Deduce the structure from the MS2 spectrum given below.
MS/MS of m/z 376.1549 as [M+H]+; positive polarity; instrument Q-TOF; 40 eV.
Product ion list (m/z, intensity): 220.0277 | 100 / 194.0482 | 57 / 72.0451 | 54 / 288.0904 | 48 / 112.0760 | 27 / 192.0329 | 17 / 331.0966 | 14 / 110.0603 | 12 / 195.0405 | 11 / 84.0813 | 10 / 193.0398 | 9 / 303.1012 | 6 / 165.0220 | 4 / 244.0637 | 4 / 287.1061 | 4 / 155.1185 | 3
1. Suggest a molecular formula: C18H22ClN5O2
2. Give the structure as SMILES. CN(C)C(=O)N1CCC(C(=O)Nc2ccc(-n3ccnc3)c(Cl)c2)CC1
